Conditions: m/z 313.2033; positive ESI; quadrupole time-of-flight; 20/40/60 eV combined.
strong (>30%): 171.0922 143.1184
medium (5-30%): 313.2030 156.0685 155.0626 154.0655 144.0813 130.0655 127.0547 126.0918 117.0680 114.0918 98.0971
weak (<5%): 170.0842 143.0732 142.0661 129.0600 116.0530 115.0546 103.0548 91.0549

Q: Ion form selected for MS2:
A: [M+H]+
Q: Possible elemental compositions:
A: C18H24N4O (+3.2 ppm), C12H26F2N4O3 (-4.1 ppm), C15H28N4OS (-7.6 ppm); 18 CHNOPSFCl formulas within 10 ppm
Q: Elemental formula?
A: C18H24N4O
Q: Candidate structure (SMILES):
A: NC(=O)C1CCC(C)N(Cc2c[nH]nc2-c2ccc(C)cc2)C1
Q: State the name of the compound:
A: 6-methyl-1-{[3-(4-methylphenyl)-1H-pyrazol-4-yl]methyl}piperidine-3-carboxamide
